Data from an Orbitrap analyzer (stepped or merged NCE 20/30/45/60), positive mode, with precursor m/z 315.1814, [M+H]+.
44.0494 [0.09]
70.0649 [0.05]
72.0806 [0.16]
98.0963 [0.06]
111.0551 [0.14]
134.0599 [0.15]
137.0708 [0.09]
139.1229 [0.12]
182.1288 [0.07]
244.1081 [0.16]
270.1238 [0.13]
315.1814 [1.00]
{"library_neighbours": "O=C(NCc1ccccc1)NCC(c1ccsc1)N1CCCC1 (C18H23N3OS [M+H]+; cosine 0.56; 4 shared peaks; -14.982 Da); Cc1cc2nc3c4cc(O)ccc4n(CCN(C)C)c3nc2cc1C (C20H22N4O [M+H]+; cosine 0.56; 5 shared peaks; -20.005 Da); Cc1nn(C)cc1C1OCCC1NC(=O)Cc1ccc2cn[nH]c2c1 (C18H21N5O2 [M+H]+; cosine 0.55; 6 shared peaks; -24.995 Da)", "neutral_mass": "314.1743", "candidate_formulas": "C17H22N4O2 (-0.5 ppm), C8H24FN8O2P (-0.8 ppm), C14H23FN4O3 (-4.1 ppm); 16 CHNOPSFCl formulas within 5 ppm", "formula": "C17H22N4O2", "smiles": "CCN1CCN(c2cc(=O)n(-c3cccc(C)c3)c(=O)[nH]2)CC1"}
